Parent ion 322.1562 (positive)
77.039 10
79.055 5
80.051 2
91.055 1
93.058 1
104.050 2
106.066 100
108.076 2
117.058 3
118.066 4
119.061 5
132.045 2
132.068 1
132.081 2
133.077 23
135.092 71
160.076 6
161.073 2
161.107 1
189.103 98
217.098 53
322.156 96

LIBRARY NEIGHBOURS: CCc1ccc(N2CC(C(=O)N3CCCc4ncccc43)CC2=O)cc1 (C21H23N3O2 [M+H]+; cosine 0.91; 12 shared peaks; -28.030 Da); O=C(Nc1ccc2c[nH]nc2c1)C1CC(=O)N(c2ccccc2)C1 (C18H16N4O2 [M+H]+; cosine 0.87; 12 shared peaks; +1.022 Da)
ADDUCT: [M+H]+
FORMULA: C19H19N3O2
FRAGMENTS: 217.098 C12H13N2O2+, 189.103 C11H13N2O+, 160.076 C10H10NO+, 135.092 C8H11N2+, 133.077 C8H9N2+, 106.066 C7H8N+, 79.055 C6H7+, 77.039 C6H5+
DIAGNOSTIC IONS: 77.039 = phenyl
GROUPS: amide, lactam, benzene ring, pyridine
SMILES: O=C1CC(C(=O)N2CCCc3ncccc32)CN1c1ccccc1
NAME: 1-phenyl-4-(1,2,3,4-tetrahydro-1,5-naphthyridine-1-carbonyl)pyrrolidin-2-one
INSTRUMENT: Bruker timsTOF Pro 2
COLLISION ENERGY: 20/40/60 eV combined
